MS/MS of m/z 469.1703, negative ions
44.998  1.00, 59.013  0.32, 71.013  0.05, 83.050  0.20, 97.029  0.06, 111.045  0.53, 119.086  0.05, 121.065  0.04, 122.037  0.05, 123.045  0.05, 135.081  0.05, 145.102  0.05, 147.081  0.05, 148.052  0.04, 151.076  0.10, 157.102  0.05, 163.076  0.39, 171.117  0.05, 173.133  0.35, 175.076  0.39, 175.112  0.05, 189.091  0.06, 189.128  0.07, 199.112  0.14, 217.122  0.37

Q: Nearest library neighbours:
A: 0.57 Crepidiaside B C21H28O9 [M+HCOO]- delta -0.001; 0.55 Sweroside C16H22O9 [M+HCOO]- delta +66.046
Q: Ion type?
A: [M+HCOO]-
Q: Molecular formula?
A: C21H28O9
Q: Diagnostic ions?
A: 59.013 = acetate or sugar cross-ring ion
Q: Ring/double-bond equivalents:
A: 8
Q: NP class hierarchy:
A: Terpenoids; Sesquiterpenoids; Germacrane sesquiterpenoids
Q: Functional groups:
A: ester; lactone; alcohol; glycoside
Q: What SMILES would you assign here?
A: C=C1C(=O)OC2C=C(C)CCC=C(C(=O)OC3OC(CO)C(O)C(O)C3O)CCC12
Q: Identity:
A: Ainsliaside B
Q: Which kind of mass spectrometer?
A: Orbitrap ID-X
Q: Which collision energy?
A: NCE 60%
